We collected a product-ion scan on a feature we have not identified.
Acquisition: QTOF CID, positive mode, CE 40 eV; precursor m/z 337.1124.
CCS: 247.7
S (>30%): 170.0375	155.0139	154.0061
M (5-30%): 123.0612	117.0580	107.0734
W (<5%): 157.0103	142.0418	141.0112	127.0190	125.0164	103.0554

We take [M+H]+, so the intact neutral weighs 337.1124 - 1.0073 = 336.1051 Da.
With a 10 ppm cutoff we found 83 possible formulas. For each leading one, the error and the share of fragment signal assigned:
C13H19F2N2O4P +0.2 ppm, 100%
C14H19ClF2N2O3 -0.3 ppm, 100%
C15H17FN4O2S -1.5 ppm, 100%
C12H15F3N4O4 +1.7 ppm, 100%
C17H18ClFN2O2 +3.1 ppm, 100%
Tie-break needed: C17H18ClFN2O2 = C12H15F3N4O4 on fragment coverage. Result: C17H18ClFN2O2 (+3.1 ppm, RDBE 9).
Annotated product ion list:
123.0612 C8H8F+, loss of C9H11ClN2O2
107.0734 C7H9N+, loss of C10H10ClFNO2
Parts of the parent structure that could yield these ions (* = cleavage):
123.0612 *CCc1ccc(F)cc1
Final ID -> COc1ccc(Cl)cc1NCC(=O)NCCc1ccc(F)cc1 | C17H18ClFN2O2
